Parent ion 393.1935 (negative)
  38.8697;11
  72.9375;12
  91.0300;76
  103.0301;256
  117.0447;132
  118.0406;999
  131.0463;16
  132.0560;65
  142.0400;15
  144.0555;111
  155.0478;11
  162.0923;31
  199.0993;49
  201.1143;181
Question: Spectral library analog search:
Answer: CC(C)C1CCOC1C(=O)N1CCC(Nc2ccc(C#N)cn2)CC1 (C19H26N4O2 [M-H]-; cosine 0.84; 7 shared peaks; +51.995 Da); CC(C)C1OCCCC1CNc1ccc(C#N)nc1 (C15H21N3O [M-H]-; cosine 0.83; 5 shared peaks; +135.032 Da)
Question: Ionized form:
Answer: [M+HCOO]-
Question: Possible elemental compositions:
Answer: C21H24N4O (+0.8 ppm), C10H26F2N6O5 (+5.8 ppm), C12H27F3N4O4 (-9.0 ppm), C11H27F3N6OS (+9.7 ppm); 36 CHNOPSFCl formulas within 10 ppm
Question: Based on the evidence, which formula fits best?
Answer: C21H24N4O
Question: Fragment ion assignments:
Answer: 201.1143 C11H13N4-, 199.0993 C11H11N4-, 144.0555 C8H6N3-, 132.0560 C7H6N3-, 118.0406 C6H4N3-, 117.0447 C7H5N2-, 103.0301 C6H3N2-, 91.0300 C5H3N2-
Question: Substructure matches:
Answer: amide, nitrile, benzene ring, pyridine, pyrrolidine
Question: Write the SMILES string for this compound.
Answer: N#Cc1ccc(NCC2CCCN2C(=O)CCCc2ccccc2)cn1
Question: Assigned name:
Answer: 5-({[(2R)-1-(4-phenylbutanoyl)pyrrolidin-2-yl]methyl}amino)pyridine-2-carbonitrile
Question: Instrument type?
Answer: Bruker timsTOF Pro 2
Question: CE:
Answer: 60 eV
Question: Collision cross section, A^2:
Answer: 203.2
